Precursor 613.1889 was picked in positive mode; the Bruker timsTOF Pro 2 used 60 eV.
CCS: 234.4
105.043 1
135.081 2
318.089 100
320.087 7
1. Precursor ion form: [2M+Na]+
2. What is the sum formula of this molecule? C13H17N3O3S
3. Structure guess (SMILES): Cc1ccc(C2CCCN2S(=O)(=O)c2cn(C)cn2)o1
4. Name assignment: 1-methyl-4-{[2-(5-methylfuran-2-yl)pyrrolidin-1-yl]sulfonyl}-1H-imidazole
